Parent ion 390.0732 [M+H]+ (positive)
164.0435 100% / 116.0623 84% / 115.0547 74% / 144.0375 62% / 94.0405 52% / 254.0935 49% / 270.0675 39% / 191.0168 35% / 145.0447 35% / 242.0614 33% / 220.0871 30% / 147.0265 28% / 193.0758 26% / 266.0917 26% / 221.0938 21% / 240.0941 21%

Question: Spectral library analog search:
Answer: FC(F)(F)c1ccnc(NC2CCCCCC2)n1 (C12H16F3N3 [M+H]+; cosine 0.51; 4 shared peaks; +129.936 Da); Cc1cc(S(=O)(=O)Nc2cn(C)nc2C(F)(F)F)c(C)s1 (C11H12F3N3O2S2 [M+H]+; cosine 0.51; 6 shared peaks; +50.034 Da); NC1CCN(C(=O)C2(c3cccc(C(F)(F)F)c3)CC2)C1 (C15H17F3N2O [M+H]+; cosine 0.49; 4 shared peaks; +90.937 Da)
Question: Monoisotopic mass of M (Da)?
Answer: 389.0657
Question: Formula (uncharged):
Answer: C15H14F3N3O4S
Question: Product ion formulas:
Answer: 164.0435 C5H5F3N3+; 115.0547 C9H7+; 94.0405 C4H4N3+
Question: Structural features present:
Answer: carboxylic acid; sulfonamide; benzene ring; pyrazole; trifluoromethyl
Question: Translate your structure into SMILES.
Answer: O=S(=O)(Nc1cn(C)nc1C(F)(F)F)c1cc(C(=O)O)cc2c1CCC2
Question: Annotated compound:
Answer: 7-{[1-methyl-3-(trifluoromethyl)-1H-pyrazol-4-yl]sulfamoyl}-2,3-dihydro-1H-indene-5-carboxylic acid
Question: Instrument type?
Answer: Bruker timsTOF Pro 2
Question: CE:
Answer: 60 eV
Question: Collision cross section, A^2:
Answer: 176.4
